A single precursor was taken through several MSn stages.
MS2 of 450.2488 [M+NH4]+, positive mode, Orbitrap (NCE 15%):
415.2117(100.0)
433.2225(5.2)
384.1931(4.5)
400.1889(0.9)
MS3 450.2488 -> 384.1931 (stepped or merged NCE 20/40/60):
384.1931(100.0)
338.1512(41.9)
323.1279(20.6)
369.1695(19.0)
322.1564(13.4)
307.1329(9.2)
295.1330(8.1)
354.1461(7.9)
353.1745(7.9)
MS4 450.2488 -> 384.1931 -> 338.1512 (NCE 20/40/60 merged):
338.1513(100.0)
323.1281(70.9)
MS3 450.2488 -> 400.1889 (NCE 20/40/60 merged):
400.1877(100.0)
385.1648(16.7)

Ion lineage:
C24H36NO7+ -(CH8NO2)-> C23H28O5+ -(C2H6O)-> C21H22O4+
C24H36NO7+ -(CH8NO)-> C23H28O6+
Which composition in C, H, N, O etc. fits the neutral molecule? C24H32O7
Metabolite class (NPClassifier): Shikimates and Phenylpropanoids; Lignans; Dibenzocyclooctadienes lignans
Which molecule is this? Schisandrin
Connectivity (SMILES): CC1(O)Cc2cc(OC)c(OC)c(OC)c2-c2c(cc(OC)c(OC)c2OC)CC1C
